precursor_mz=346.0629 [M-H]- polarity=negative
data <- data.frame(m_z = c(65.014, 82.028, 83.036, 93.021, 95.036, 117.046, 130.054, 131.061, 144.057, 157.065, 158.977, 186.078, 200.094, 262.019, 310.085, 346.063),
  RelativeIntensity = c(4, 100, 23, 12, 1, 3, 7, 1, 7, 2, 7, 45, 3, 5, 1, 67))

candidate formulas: C16H15Cl2N5 (-0.8 ppm), C13H24Cl2FNS2 (-2.7 ppm), C14H13F4N3OS (-3.9 ppm); 52 CHNOPSFCl formulas within 5 ppm
formula: C16H15Cl2N5
precursor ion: C16H14Cl2N5-
smiles: Clc1cccc(Cl)c1CNc1ccc(CNc2ncn[nH]2)cc1
instrument: Orbitrap ID-X, MSn scans merged into one pseudo-MS2
collision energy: NCE 20/30/40/60 merged
